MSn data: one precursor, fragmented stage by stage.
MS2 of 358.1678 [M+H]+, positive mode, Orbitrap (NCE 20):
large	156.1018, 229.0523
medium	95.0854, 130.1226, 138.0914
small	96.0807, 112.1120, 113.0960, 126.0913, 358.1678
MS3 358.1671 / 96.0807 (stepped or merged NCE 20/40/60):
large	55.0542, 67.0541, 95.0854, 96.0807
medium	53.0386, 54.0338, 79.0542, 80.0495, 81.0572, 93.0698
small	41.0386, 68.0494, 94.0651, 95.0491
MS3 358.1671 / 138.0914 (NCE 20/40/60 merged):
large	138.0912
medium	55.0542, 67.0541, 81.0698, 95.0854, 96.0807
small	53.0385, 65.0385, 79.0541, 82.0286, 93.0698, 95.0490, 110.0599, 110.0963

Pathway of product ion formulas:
C18H21FN5O2+, minus C12H11FN4O2 gives C6H10N+
C18H21FN5O2+, minus C10H9FN4O gives C8H12NO+
Candidate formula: C18H20FN5O2. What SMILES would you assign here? N#Cc1c(F)cccc1-n1ccc(NC(=O)N2CCC(CCO)CC2)n1.
